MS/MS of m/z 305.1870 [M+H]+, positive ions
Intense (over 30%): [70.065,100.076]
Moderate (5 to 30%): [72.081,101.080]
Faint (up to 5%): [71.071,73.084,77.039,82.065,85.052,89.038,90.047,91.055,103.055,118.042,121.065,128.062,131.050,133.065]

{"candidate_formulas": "C17H24N2O3 (+3.4 ppm), C14H28N2O3S (-7.7 ppm), C14H25F5O (-9.3 ppm); 17 CHNOPSFCl formulas within 10 ppm", "formula": "C17H24N2O3", "precursor_ion": "C17H25N2O3+", "fragments": "118.042 C8H6O+, 103.055 C8H7+, 100.076 C5H10NO+, 72.081 C4H10N+, 70.065 C4H8N+", "smiles": "COc1cccc(C2(CNC(=O)C3COCCN3C)CC2)c1", "instrument": "Bruker timsTOF Pro 2", "collision_energy": "60 eV", "ccs": "174.2"}
